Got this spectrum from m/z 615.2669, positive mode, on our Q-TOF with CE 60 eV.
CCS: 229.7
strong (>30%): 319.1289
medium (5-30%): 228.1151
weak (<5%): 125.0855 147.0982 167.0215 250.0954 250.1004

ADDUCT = [2M+Na]+
FORMULA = C15H16N6O
SMILES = O=C(c1n[nH]c2ccccc12)N1CCCC1Cn1ccnn1
